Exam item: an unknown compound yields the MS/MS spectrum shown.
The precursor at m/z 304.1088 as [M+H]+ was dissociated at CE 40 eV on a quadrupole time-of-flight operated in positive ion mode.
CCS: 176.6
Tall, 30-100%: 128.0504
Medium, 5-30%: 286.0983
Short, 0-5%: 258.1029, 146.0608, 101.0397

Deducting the [M+H]+ adduct from the precursor gives 304.1088 - 1.0073 = 303.1015 Da.
Within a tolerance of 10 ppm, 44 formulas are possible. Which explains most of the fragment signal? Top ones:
C15H14FN3O3 -1.3 ppm, 100%
C9H15FN7O2P +2.1 ppm, 100%
C18H13N3O2 +2.5 ppm, 100%
C8H11F2N9O2 +3.8 ppm, 100%
Fragment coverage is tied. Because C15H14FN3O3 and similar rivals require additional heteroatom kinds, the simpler C18H13N3O2 is chosen (+2.5 ppm; RDBE 14).
Interpreting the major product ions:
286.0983 C18H12N3O+, loss of water (H2O)
128.0504 C9H6N+, loss of C9H8N2O2
The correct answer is N-(2-oxo-2,3-dihydro-1H-indol-5-yl)quinoline-2-carboxamide, C18H13N3O2, SMILES O=C1Cc2cc(NC(=O)c3ccc4ccccc4n3)ccc2N1.
